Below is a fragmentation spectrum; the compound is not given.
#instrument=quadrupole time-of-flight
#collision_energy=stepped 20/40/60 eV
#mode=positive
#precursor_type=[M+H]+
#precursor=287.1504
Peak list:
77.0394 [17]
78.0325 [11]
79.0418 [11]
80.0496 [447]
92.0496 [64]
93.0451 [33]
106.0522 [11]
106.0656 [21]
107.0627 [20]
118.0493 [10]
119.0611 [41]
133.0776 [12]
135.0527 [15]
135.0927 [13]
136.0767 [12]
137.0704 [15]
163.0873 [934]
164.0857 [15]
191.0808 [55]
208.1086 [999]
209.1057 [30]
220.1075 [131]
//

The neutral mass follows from [M+H]+ as 287.1504 - 1.0073 = 286.1431 Da.
Mass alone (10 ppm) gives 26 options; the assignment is C15H18N4O2, error +0.5 ppm, RDBE 9.
Fragment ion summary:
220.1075 C11H14N3O2+, loss of C4H5N
208.1086 C10H14N3O2+, loss of C5H5N
191.0808 C10H11N2O2+, loss of C5H8N2
163.0873 C9H11N2O+, loss of C6H8N2O
80.0496 C5H6N+, loss of C10H13N3O2
Rough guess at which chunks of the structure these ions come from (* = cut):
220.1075 *CNC(=O)c1cc(N2CCOCC2)ccn1
208.1086 *NC(=O)c1cc(N2CCOCC2)ccn1
191.0808 *C(=O)c1cc(N2CCOCC2)ccn1
163.0873 *c1cc(N2CCOCC2)ccn1
Identified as C(=O)(NCc1ccc[nH]1)c1cc(N2CCOCC2)ccn1 (molecular formula C15H18N4O2).
